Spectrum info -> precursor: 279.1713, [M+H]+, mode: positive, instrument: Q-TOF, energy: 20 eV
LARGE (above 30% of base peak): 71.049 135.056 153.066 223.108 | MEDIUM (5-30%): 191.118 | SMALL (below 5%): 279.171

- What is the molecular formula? C15H22N2O3
- Deduce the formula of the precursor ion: C15H23N2O3+
- Tentative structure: C1CC1c1cc(C(=O)OC2CCOC2)nn1C(C)(C)C
